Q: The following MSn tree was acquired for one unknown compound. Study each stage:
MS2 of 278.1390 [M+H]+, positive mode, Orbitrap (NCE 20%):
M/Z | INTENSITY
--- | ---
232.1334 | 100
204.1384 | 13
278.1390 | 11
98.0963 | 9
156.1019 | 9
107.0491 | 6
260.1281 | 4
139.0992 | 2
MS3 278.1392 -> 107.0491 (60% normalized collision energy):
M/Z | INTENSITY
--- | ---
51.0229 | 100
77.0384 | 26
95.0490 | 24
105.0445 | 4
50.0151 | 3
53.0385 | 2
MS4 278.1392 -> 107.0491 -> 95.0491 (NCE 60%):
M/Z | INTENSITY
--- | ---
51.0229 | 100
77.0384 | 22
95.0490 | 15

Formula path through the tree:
C15H20NO4+ -(C8H13NO3)-> C7H7O+ -(C)-> C6H7O+
{"formula": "C15H19NO4", "smiles": "CC1CCCN(C(=O)COc2ccccc2)C1C(=O)O"}
